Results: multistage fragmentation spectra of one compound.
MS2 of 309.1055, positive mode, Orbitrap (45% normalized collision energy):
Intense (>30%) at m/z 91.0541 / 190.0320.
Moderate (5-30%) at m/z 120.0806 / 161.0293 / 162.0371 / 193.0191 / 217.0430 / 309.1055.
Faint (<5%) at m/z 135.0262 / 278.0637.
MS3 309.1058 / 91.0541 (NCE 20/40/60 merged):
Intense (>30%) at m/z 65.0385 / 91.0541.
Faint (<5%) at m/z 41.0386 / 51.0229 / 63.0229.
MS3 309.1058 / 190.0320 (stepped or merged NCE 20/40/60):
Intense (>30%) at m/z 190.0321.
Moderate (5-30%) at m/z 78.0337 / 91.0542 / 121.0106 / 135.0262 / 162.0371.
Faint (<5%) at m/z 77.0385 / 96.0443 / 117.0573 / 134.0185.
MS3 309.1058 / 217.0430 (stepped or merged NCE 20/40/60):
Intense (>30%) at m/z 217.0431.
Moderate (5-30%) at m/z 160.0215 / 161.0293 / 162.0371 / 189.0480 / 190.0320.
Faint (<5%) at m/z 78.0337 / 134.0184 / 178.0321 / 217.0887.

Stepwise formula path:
C18H17N2OS+, minus C11H10N2OS gives C7H7+
C18H17N2OS+, minus C8H9N gives C10H8NOS+
C18H17N2OS+, minus C7H8 gives C11H9N2OS+
Adduct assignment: [M+H]+
MolecularFormula: C18H16N2OS
Which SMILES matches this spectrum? c1ccccc1CN(C)C(=O)c1ccc(-c2cccs2)nc1
Q: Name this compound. N-BENZYL-N-METHYL-6-(THIOPHEN-2-YL)PYRIDINE-3-CARBOXAMIDE
